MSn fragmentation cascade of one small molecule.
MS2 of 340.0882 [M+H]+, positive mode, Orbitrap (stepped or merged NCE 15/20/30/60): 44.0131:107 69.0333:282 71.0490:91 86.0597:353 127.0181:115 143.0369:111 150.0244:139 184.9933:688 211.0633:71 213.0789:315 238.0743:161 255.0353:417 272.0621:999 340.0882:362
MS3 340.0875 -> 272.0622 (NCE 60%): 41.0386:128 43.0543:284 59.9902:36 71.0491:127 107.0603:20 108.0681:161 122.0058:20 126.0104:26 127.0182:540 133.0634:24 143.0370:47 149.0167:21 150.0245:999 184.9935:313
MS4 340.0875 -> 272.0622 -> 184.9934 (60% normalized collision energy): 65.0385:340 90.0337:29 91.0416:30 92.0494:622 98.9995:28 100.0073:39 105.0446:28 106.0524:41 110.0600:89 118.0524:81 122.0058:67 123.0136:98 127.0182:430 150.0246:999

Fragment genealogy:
C15H19ClN3O2S+ -(C4H4O)-> C11H15ClN3OS+ -(C4H9NO)-> C7H6ClN2S+
formula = C15H18ClN3O2S
smiles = CCCC(=O)Nc1ccc(Cl)c(NC(=S)NC(=O)C2CC2)c1
